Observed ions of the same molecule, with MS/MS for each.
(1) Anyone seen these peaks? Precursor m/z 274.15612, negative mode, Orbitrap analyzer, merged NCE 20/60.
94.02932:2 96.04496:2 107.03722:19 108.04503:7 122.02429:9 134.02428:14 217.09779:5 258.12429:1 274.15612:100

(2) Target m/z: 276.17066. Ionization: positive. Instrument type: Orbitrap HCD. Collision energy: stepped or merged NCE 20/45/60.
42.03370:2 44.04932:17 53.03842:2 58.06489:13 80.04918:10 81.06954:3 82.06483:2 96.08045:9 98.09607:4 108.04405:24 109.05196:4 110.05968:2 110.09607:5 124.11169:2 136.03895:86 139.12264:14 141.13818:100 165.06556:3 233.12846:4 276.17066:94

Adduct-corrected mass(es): 275.1634 from 274.15612 as [M-H]-; 275.1634 from 276.17066 as [M+H]+.
formula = C15H21N3O2
fragments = from the [M-H]- precursor, 217.09779 C12H13N2O2-; 134.02428 C7H4NO2-; 108.04503 C6H6NO-; 107.03722 C6H5NO-
name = rac-1-[(3aR,6aS)-3a,5-dimethyl-octahydropyrrolo[3,4-c]pyrrol-2-yl]-2-(5-hydroxypyridin-3-yl)ethan-1-one
smiles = CN1CC2CN(C(=O)Cc3cncc(O)c3)CC2(C)C1
